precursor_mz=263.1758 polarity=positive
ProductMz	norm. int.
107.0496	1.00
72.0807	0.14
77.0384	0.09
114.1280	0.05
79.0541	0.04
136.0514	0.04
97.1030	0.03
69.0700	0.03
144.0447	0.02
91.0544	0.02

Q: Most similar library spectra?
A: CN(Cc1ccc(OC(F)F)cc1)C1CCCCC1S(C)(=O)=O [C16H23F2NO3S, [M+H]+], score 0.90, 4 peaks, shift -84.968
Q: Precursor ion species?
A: [M+H]+
Q: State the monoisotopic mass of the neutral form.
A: 262.1681
Q: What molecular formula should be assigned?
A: C15H22N2O2
Q: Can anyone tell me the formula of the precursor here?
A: C15H23N2O2+
Q: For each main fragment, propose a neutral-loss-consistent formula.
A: 114.1280 C7H16N+; 107.0496 C7H7O+; 79.0541 C6H7+; 77.0384 C6H5+; 72.0807 C4H10N+
Q: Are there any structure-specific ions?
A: 91.0544 = benzyl/tropylium, 77.0384 = phenyl
Q: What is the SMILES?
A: CC(C)C1(CNC(=O)NCc2cccc(O)c2)CC1
Q: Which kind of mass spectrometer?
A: Bruker timsTOF Pro 2
Q: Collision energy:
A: 40 eV
Q: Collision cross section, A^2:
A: 162.5
